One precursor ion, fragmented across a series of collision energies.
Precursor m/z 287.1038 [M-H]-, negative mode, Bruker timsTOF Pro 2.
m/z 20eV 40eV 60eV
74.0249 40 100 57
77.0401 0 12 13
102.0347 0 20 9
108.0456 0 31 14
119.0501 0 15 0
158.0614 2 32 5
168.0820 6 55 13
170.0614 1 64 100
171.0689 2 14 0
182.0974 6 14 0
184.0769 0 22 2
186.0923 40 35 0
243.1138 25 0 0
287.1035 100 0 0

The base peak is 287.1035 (C15H15N2O4-) when the collision energy is low and 170.0614 (C11H8NO-) when it is high.
1. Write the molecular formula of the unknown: C15H16N2O4
2. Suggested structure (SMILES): Cc1nc(CCC(=O)NCC(=O)O)oc1-c1ccccc1
